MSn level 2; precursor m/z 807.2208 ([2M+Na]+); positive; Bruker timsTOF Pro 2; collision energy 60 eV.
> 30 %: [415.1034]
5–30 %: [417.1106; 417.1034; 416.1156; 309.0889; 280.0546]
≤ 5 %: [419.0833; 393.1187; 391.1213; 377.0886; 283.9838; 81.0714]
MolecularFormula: C17H20N4O5S
Suggested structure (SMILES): COC1CC(c2nc(C)no2)N(S(=O)(=O)c2ccc3c(c2)C(=O)NCC3)C1
